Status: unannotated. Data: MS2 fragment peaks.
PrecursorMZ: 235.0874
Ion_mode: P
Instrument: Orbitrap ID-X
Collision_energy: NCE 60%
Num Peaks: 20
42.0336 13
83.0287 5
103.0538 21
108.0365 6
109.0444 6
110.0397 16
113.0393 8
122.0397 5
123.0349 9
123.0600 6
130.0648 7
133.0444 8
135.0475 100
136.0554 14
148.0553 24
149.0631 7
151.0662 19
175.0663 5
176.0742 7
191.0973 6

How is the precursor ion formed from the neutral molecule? [M+H]+
Suggest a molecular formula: C12H11FN2O2
Please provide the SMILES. Cc1nn(-c2ccc(F)cc2)c(C)c1C(=O)O
